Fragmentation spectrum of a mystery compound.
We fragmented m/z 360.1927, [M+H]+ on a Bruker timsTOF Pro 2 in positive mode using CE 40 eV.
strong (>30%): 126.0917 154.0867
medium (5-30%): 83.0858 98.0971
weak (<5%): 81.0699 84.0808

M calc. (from [M+H]+): 360.1927 - 1.0073 = 359.1854 Da
48 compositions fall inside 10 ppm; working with C19H25N3O4 (+2.6 ppm; RDBE 9).
Assigned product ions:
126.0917 C7H12NO+, loss of C12H14N2O3
98.0971 C6H12N+, loss of C13H14N2O4
83.0858 C6H11+, loss of C13H15N3O4
Fragment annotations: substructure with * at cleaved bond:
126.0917 *CC1CCCCNC1=O
Result: 3-({3-[3-methoxy-4-(propan-2-yloxy)phenyl]-1,2,4-oxadiazol-5-yl}methyl)azepan-2-one | C19H25N3O4 | COc1cc(-c2noc(CC3CCCCNC3=O)n2)ccc1OC(C)C
